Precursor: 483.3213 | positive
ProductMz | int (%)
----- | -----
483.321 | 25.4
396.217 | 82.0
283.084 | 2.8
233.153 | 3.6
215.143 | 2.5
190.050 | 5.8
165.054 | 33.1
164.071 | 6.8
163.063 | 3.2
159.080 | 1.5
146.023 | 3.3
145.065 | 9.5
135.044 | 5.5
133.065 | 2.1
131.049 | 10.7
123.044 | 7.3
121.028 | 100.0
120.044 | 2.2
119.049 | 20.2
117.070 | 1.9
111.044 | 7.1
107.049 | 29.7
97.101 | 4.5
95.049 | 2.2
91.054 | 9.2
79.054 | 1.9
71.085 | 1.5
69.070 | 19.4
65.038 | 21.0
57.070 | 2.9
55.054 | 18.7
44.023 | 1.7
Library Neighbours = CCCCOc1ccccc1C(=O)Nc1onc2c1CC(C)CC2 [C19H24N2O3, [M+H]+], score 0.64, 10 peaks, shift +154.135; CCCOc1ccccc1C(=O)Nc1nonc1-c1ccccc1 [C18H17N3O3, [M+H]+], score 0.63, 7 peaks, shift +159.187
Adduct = [M]+
Formula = C29H43N2O4+
Groups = ester; amide; quaternary ammonium; benzene ring; long alkyl chain
Smiles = CCCCCCCCOc1ccccc1C(=O)Nc1ccc(C(=O)OCC[N+](C)(CC)CC)cc1
Name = Otilonium
Instrument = Orbitrap ID-X, MSn scans merged into one pseudo-MS2
Collision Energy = merged NCE 20/30/40/60
